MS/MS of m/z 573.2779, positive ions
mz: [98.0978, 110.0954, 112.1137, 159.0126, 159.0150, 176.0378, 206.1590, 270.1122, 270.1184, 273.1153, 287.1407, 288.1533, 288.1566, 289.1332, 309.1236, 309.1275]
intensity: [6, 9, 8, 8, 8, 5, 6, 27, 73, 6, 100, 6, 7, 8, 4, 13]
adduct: [2M+H]+
formula: C13H22N2O3S
fragments: 176.0378 C6H10NO3S+, 159.0126 C6H7O3S+, 112.1137 C7H14N+, 110.0954 C7H12N+, 98.0978 C6H12N+
smiles: Cc1cc(S(=O)(=O)N2CCCC(C)C2CN)c(C)o1
name: 1-{1-[(2,5-dimethylfuran-3-yl)sulfonyl]-3-methylpiperidin-2-yl}methanamine
instrument: Bruker timsTOF Pro 2
collision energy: 40 eV
ccs: 239.9
